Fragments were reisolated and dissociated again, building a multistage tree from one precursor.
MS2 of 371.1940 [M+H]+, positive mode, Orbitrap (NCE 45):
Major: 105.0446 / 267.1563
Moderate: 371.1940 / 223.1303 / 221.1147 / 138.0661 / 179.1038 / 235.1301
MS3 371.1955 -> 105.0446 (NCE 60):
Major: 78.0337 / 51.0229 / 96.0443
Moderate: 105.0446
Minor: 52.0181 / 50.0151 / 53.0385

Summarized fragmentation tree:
C17H23N8O2+ -(C11H18N6O2)-> C6H5N2+
{"formula": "C17H22N8O2", "smiles": "C(=NNc1nc(N2CCOCC2)nc(N2CCOCC2)n1)c1ccccn1"}
